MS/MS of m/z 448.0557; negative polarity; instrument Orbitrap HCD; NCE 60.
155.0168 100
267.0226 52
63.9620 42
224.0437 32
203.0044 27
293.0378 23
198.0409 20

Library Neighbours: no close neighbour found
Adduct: [M-H]-
Formula: C18H13F6N3O2S
Fragments: 224.0437 C10H5F3N3-, 155.0168 C7H7O2S-, 63.9620 O2S-
Smiles: FC(F)(F)c1cc(C(F)(F)F)nn1-c1ccc(NS(=O)(=O)c2ccc(C)cc2)cc1
Name: Pyr10
